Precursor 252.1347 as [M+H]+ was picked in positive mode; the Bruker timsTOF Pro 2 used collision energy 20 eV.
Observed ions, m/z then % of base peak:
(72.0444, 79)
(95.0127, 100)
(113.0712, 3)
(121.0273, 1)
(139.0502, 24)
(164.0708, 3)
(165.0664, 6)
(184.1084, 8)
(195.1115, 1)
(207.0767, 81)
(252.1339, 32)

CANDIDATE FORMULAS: C12H17N3O3 (+1.7 ppm), C10H19F2N3S (+2.6 ppm), C9H18FN3O4 (-2.8 ppm), C10H22NO4P (-4.9 ppm); 9 CHNOPSFCl formulas within 10 ppm
FORMULA: C12H17N3O3
PRECURSOR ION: C12H18N3O3+
NEUTRAL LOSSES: C2H7N (dimethylamine or ethylamine) to 207.0767
GROUPS: amide, urea, piperazine, furan
SMILES: CN(C)C(=O)N1CCN(C(=O)c2ccco2)CC1
